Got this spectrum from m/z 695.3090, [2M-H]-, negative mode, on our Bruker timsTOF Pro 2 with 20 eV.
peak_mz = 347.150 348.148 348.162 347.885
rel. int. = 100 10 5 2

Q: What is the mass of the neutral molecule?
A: 348.1586
Q: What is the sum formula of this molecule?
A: C20H20N4O2
